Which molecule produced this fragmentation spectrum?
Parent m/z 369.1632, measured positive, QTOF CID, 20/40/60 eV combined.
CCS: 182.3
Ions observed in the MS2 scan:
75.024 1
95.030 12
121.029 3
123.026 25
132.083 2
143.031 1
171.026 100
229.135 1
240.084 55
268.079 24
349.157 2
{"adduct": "[M+H]+", "formula": "C18H22F2N2O4", "smiles": "COC1(C)CN(C(=O)C2CCCN2C(=O)c2ccccc2OC(F)F)C1", "name": "1-[2-(difluoromethoxy)benzoyl]-2-(3-methoxy-3-methylazetidine-1-carbonyl)pyrrolidine"}
